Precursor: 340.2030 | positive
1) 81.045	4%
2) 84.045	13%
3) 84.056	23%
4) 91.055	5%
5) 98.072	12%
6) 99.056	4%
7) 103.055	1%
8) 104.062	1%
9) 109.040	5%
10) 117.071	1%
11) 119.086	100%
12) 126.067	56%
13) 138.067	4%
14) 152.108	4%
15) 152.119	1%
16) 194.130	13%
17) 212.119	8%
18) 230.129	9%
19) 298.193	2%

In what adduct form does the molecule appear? [M+H]+
Determine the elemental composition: C20H25N3O2
Can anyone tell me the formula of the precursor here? C20H26N3O2+
Detected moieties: lactam; benzene ring
Write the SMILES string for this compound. Cc1ccc(C)c(Cc2nc(C3CC(=O)N(CC4CCC4)C3)no2)c1
Instrument: Bruker timsTOF Pro 2
Energy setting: 40 eV
Collision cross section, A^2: 184.9
